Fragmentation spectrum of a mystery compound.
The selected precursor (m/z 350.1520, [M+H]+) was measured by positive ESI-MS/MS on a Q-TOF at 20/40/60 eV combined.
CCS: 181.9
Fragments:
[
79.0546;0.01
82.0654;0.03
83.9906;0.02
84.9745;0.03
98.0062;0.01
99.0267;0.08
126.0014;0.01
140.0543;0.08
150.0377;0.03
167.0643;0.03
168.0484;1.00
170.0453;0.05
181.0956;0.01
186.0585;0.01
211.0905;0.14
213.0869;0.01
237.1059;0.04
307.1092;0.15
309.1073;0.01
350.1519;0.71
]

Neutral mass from [M+H]+: 350.1520 - 1.0073 = 349.1447 Da.
63 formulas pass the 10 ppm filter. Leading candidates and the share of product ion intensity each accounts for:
C10H20FN9O2S +0.7 ppm, 99%
C15H22F3N3OS +3.3 ppm, 99%
C13H19N9OS +4.0 ppm, 99%
Explained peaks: C15H22F3N3OS ties C13H19N9OS. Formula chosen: C15H22F3N3OS (+3.3 ppm, RDBE 5).
Explained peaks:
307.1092 C13H18F3N2OS+, loss of C2H5N
237.1059 C12H17N2OS+, loss of C3H6F3N
211.0905 C10H15N2OS+, loss of C5H8F3N
168.0484 C8H10NOS+, loss of C7H13F3N2
167.0643 C8H11N2S+, loss of C7H12F3NO
Identified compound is 1-[2-(2-methylpropyl)-1,3-thiazole-4-carbonyl]-4-(1,1,1-trifluoropropan-2-yl)piperazine; C15H22F3N3OS; CC(C)Cc1nc(C(=O)N2CCN(C(C)C(F)(F)F)CC2)cs1
